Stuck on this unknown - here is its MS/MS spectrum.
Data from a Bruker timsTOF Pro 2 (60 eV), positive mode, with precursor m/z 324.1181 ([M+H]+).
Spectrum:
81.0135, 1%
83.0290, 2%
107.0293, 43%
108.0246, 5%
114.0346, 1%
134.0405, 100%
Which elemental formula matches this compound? C15H18FN3O2S. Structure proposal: N#Cc1ccc(CN2CCC(S(=O)(=O)NC3CC3)C2)c(F)c1. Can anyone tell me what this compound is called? 1-[(4-cyano-2-fluorophenyl)methyl]-N-cyclopropylpyrrolidine-3-sulfonamide.
